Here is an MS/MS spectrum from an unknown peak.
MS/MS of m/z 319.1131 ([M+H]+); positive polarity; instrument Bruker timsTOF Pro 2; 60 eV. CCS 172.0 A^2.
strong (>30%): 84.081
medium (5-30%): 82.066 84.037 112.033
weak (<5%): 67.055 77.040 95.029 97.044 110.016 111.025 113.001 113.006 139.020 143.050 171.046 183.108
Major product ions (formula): 112.033 C6H5FO+, 84.081 C5H10N+, 82.066 C5H8N+. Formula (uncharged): C13H19FN2O4S. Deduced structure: COc1cc(F)c(S(=O)(=O)NC2CCNCC2)cc1OC.
